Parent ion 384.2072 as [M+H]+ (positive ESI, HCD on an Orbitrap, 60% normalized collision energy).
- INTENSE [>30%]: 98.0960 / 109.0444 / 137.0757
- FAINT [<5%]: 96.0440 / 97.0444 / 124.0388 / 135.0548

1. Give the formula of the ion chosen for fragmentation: C22H27FN3O2+
2. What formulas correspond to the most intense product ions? 137.0757 C9H10F+; 109.0444 C7H6F+; 98.0960 C6H12N+
3. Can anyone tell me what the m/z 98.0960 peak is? C6H12N+
4. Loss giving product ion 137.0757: C13H17N3O2
5. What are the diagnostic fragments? 109.0444 = fluorobenzyl
6. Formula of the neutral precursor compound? C22H26FN3O2
7. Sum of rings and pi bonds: 11
8. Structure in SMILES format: C1CC(CNC(=O)c2ccccn2)CCN1C(=O)C(C)(C)c1ccc(F)cc1
